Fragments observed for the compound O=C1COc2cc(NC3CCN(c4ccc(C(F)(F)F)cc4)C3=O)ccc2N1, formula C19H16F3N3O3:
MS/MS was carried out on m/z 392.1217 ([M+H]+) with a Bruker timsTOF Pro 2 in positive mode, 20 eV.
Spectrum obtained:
164.0586 100
174.0530 23
191.0820 72
203.0452 2
231.0773 19
372.1160 4
374.1116 4
392.1229 86
Ion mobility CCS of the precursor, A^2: 198.3
